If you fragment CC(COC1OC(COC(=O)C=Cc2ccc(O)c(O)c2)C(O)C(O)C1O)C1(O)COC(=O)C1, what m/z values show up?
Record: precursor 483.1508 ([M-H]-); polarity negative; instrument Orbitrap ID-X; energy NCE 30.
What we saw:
|m/z|intensità|assegnazione|
|:-:|:-:|:-:|
|135.0452|6|C8H7O2-|
|161.0244|87|C9H5O3-|
|177.0558|3|C10H9O3-|
|179.0349|59|C9H7O4-|
|203.0346|3|C11H7O4-|
|221.0448|29|C11H9O5-|
|251.0551|56|C12H11O6-|
|281.0653|100|C13H13O7-|
|323.0752|2|C15H15O8-|
|341.0854|18|C15H17O9-|
|465.1385|2|C22H25O11-|
|483.1481|6|C22H27O12-|
